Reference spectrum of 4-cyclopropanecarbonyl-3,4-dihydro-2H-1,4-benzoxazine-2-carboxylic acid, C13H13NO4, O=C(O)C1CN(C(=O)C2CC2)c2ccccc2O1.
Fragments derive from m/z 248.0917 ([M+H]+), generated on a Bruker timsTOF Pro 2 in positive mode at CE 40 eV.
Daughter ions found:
- high, above 30% of base peak: 134.060 106.066 69.034
- mid, 5-30%: 133.052 115.055 105.069 65.038
Collision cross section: 148.8
